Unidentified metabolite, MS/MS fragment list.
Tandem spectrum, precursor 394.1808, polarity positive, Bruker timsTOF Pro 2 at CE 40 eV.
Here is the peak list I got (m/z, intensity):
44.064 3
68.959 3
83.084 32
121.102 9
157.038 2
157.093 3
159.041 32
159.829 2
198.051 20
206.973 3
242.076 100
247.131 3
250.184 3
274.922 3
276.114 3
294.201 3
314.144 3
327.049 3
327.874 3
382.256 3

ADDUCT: [M+H]+
PRECURSOR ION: C19H26ClFN5O+
FRAGMENTS: 242.076 C12H14ClFNO+; 83.084 C6H11+; 44.064 C3H8+
FORMULA: C19H25ClFN5O
SMILES: c1cc(F)c(Cl)cc1C1CN(C(C)c2nnnn2C2CCCCC2)CCO1
